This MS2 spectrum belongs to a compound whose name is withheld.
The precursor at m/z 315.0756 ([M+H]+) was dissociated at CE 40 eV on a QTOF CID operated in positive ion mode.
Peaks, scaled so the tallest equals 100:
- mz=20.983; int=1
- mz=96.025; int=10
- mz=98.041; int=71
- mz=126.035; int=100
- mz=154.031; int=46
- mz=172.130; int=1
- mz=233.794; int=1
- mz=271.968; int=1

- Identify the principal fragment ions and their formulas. 154.031 C7H5FNO2+, 126.035 C6H5FNO+
- Which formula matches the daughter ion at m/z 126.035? C6H5FNO+
- Which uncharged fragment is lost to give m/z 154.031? C7H6F3N
- Write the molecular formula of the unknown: C14H10F4N2O2
- Total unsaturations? 9
- Anyone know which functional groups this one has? amide; benzene ring; pyridine; trifluoromethyl; aryl fluoride
- What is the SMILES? O=C(Cn1cc(F)ccc1=O)Nc1ccccc1C(F)(F)F
- What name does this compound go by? 2-(5-fluoro-2-oxo-1,2-dihydropyridin-1-yl)-N-[2-(trifluoromethyl)phenyl]acetamide
